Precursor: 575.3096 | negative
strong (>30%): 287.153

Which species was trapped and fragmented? [2M-H]-
What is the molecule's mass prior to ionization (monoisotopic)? 288.1586
Molecular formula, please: C15H20N4O2
Formula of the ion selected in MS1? C30H39N8O4-
What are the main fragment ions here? 287.153 C15H19N4O2-
MS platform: Bruker timsTOF Pro 2
Energy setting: 20 eV
CCS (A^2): 229.4
